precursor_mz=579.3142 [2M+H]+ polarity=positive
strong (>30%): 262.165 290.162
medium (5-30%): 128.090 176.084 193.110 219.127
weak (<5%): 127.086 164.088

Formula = C14H19N5O2
Precursor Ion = C28H39N10O4+
Fragments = 290.162 C14H20N5O2+, 262.165 C13H20N5O+, 193.110 C9H13N4O+
Groups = lactam; tertiary amine; piperazine; pyrazole
Smiles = Cc1c(-c2cc(CN3CCNC(=O)C3C)on2)cnn1C
Instrument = Bruker timsTOF Pro 2
Collision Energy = 40 eV
Ccs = 228.2
